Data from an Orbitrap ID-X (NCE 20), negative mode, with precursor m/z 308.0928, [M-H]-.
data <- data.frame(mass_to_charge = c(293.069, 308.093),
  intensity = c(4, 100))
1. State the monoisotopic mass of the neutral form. 309.1001
2. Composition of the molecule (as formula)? C18H15NO4
3. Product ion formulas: 293.069 C17H11NO4-
4. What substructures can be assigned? ketone, methoxy, benzene ring, pyridine
5. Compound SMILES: COc1cc(OC)c2c(=O)c(C(=O)c3ccccc3)c[nH]c2c1
